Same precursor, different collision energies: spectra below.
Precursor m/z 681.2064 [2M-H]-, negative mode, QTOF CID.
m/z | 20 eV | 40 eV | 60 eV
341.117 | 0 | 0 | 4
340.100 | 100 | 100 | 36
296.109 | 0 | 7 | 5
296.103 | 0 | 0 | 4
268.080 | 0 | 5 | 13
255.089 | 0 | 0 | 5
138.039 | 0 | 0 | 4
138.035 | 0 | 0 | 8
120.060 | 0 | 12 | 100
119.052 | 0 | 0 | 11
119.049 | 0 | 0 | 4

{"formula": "C19H16FNO4", "smiles": "O=C(O)CCc1ccc(OCc2coc(-c3cccc(F)c3)n2)cc1", "name": "3-(4-{[2-(3-fluorophenyl)-1,3-oxazol-4-yl]methoxy}phenyl)propanoic acid"}
